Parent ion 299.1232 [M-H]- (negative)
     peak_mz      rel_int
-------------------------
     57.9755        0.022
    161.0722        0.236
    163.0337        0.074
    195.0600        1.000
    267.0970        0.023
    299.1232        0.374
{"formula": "C17H20N2OS", "name": "Thiourea, 1-(2-methoxybenzyl)-3-phenethyl-", "smiles": "COc1ccccc1CNC(=S)NCCc1ccccc1", "instrument": "Orbitrap ID-X", "collision_energy": "NCE 15"}
